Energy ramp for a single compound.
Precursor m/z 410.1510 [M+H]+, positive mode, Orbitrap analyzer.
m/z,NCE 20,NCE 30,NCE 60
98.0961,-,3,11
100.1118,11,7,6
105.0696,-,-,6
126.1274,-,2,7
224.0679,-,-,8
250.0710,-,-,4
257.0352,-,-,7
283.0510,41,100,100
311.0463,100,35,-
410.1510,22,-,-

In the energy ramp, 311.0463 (C14H10F3N2OS+) starts as the base peak and 283.0510 (C13H10F3N2S+) ends as it.
Q: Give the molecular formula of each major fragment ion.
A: 311.0463 C14H10F3N2OS+; 283.0510 C13H10F3N2S+; 100.1118 C6H14N+; 98.0961 C6H12N+
Q: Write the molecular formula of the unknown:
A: C20H22F3N3OS
Q: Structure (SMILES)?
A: CC1CCCN(C(=O)C(C)Sc2nc(-c3ccccc3)cc(C(F)(F)F)n2)C1
